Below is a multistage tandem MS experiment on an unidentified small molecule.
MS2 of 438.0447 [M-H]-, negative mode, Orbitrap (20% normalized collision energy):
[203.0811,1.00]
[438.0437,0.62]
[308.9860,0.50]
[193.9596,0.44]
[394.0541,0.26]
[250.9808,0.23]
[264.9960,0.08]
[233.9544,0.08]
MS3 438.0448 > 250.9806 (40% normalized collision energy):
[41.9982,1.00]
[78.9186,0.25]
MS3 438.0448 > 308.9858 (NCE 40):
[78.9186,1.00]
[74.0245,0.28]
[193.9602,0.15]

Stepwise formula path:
C21H17BrN3O3- -(C11H9NO2)-> C10H8BrN2O-
C21H17BrN3O3- -(C9H7N)-> C12H10BrN2O3-
Molecular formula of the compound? C21H18BrN3O3. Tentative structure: O=C(Cn1ccc2c(Br)cccc21)NC(Cc1c[nH]c2ccccc12)C(=O)O.
